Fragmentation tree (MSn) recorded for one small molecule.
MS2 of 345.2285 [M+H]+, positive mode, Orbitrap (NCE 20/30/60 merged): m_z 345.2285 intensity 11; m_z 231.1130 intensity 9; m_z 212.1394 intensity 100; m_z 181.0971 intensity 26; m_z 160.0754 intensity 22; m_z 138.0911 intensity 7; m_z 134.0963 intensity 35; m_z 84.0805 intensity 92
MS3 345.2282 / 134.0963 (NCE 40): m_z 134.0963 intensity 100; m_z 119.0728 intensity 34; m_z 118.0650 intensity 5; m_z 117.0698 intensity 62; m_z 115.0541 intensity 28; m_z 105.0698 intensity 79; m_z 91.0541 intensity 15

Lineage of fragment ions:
C19H29N4O2+, minus C10H17N3O2 gives C9H12N+
formula	C19H28N4O2
smiles	CNC1CCCN(C(=O)CCNC(=O)N2CCc3ccccc3C2)C1
